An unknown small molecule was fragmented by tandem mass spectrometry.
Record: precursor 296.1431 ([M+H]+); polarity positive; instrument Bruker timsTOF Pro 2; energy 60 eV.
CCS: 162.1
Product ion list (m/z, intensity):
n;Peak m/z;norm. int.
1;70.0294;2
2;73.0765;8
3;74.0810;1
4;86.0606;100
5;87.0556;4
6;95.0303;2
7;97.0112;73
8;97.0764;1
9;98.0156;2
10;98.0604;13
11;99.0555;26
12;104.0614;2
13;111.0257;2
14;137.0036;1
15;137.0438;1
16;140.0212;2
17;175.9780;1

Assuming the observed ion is [M+H]+, M is 296.1431 - 1.0073 = 295.1358 Da.
Taking C14H21N3O2S from the 23 candidates at 10 ppm (+1.3 ppm error, RDBE 6).
Annotated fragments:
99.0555 C4H7N2O+, loss of C10H15NOS
98.0604 C5H8NO+, loss of C9H14N2OS
97.0112 C5H5S+, loss of C9H17N3O2
87.0556 C3H7N2O+, loss of C11H15NOS
86.0606 C4H8NO+, loss of C10H14N2OS
73.0765 C3H9N2+, loss of C11H13NO2S
The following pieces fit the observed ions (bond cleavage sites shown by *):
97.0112 *Cc1cccs1
Spectrum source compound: CC(CNC(=O)N1CCNC(=O)CC1)Cc1cccs1, C14H21N3O2S.
